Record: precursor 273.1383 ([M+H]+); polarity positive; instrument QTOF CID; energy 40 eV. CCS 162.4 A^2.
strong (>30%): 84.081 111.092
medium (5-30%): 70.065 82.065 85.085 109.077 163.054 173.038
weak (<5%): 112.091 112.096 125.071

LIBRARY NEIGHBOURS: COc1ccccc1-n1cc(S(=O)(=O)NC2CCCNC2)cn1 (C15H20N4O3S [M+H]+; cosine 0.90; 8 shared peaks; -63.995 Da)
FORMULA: C11H20N4O2S
FRAGMENTS: 173.038 C6H9N2O2S+; 111.092 C6H11N2+; 109.077 C6H9N2+; 84.081 C5H10N+; 70.065 C4H8N+
DIAGNOSTIC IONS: 84.081 = tetrahydropyridinium (piperidine type)
RDBE: 4
SMILES: Cc1nn(C)c(C)c1S(=O)(=O)NC1CCCNC1
